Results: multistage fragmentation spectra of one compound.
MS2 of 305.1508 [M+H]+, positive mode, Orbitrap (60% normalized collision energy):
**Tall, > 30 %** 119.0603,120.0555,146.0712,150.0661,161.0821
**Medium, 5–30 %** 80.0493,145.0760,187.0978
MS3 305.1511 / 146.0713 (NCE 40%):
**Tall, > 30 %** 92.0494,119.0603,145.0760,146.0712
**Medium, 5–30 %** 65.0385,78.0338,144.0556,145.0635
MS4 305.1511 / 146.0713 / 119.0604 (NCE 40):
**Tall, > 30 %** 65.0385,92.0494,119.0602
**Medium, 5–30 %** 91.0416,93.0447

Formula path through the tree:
C17H17N6+, minus C9H9N3 gives C8H8N3+, minus CHN gives C7H7N2+
FORMULA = C17H16N6
SMILES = Cc1cc2c(N3CC(n4cnc5ccccc54)C3)nccn2n1
